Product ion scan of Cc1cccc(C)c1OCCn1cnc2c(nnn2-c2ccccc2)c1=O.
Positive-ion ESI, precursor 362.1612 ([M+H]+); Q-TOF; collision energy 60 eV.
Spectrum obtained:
{"mz_values": [77.0401,89.0397,103.0435,105.0711,114.0347,116.0503,129.0459,131.0611,141.0458,143.0608,156.0570,158.0483,168.0567,185.0677], "intensity_values": [43,12,87,8,60,27,33,26,81,14,100,7,30,28]}
